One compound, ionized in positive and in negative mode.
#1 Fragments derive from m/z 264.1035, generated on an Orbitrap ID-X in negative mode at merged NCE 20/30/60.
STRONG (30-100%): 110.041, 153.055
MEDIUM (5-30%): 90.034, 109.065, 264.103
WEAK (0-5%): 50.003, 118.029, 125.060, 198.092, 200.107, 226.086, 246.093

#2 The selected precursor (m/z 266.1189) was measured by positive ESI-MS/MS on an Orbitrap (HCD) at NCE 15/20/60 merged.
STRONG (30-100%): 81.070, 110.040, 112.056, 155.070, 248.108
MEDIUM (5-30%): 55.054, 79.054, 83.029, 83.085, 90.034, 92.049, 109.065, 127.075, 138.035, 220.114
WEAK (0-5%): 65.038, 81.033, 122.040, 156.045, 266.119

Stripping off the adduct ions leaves 265.1108 from 264.1035 as [M-H]-, 265.1116 from 266.1189 as [M+H]+.
formula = C14H16FNO3
fragments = from the [M-H]- precursor, 153.055 C8H9O3-, 110.041 C6H5FN-, 109.065 C7H9O-, 90.034 C6H4N-
smiles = O=C(O)C1CCCCC1C(=O)Nc1ccccc1F
